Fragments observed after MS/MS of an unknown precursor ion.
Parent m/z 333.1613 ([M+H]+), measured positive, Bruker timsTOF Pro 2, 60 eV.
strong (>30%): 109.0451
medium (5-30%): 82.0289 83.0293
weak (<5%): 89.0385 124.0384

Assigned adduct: [M+H]+. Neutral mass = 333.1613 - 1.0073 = 332.1540 Da.
51 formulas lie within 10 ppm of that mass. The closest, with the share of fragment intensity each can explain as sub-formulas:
C11H21FN8OS -0.9 ppm, 100%
C18H21FN2O3 +1.2 ppm, 100%
C15H22F2N2O4 -2.2 ppm, 100%
C13H22ClFN6O +3.8 ppm, 100%
C11H18F2N8O2 +5.9 ppm, 100%
The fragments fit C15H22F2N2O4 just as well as C18H21FN2O3, but the true formula is C18H21FN2O3 (+1.2 ppm, RDBE 9).
How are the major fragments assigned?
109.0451 C7H6F+, loss of C11H16N2O3; fluorobenzyl
82.0289 C4H4NO+, loss of C14H18FNO2
Structure: Cc1noc(C)c1C(=O)N(Cc1cccc(F)c1)CC1CCCO1 (C18H21FN2O3).
